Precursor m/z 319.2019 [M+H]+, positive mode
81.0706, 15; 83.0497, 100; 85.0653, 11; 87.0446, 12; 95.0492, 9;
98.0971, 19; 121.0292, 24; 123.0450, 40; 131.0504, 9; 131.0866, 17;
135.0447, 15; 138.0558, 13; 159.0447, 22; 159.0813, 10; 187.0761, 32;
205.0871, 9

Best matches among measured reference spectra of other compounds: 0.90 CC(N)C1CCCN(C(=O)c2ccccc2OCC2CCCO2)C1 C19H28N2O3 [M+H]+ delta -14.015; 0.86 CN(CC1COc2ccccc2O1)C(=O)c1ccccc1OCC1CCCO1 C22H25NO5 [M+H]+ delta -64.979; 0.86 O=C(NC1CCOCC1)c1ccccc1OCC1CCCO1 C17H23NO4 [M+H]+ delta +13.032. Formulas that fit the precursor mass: C18H26N2O3 (+0.9 ppm), C12H27N6O2P (+4.1 ppm), C17H31ClO3 (-4.9 ppm), C15H30N2O3S (-9.7 ppm); 17 CHNOPSFCl formulas within 10 ppm. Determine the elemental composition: C18H26N2O3. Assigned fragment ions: 187.0761 C12H11O2+, 123.0450 C7H7O2+, 83.0497 C5H7O+. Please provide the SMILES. NC1CCC(NC(=O)c2ccccc2OCC2CCCO2)CC1. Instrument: Bruker timsTOF Pro 2. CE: 40 eV. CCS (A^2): 181.2.
